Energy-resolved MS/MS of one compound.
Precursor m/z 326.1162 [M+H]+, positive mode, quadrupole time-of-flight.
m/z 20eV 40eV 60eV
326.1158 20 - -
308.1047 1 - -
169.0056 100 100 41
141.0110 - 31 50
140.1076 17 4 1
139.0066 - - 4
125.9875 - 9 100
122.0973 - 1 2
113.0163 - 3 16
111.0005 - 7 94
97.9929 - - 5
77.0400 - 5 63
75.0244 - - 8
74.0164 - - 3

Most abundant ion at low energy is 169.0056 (C8H6ClO2+); at high energy it is 125.9875 (C6H3ClO+).
Assign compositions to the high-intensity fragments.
169.0056 C8H6ClO2+, 141.0110 C7H6ClO+, 140.1076 C8H14NO+, 125.9875 C6H3ClO+, 113.0163 C6H6Cl+, 111.0005 C6H4Cl+, 77.0400 C6H5+
Identify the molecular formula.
C16H20ClNO4
Enter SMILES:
COc1cc(C(=O)N2CCCCC2CCC(=O)O)ccc1Cl
